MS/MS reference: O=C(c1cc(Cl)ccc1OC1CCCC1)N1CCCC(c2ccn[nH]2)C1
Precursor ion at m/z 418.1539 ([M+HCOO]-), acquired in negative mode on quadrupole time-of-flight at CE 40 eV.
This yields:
126.9955 5
150.1031 10
170.0006 17
304.0865 100
372.1468 21
Collision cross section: 197.2
